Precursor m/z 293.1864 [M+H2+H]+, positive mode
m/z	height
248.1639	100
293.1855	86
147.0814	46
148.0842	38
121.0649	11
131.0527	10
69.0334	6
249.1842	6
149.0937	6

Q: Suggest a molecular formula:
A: C16H22N2O3
Q: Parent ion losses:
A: CH3NO (formamide (or NH3 + CO)) to 248.1639
Q: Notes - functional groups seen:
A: amide; methoxy; tertiary amine; benzene ring; morpholine
Q: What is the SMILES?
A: COc1ccccc1C=CCN1CCOC(C)C1C(N)=O
Q: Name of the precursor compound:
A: (2R,3S)-4-[3-(2-methoxyphenyl)prop-2-en-1-yl]-2-methylmorpholine-3-carboxamide
Q: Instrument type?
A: Bruker timsTOF Pro 2
Q: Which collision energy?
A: 20 eV
Q: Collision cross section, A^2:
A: 160.9
